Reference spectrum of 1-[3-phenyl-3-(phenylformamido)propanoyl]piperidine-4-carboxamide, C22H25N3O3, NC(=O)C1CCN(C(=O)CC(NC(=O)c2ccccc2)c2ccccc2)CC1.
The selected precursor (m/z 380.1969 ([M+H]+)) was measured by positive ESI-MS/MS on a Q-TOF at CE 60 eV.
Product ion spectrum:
strong (>30%): 77.039 103.055 105.034 112.077 131.050
medium (5-30%): 84.082 110.060
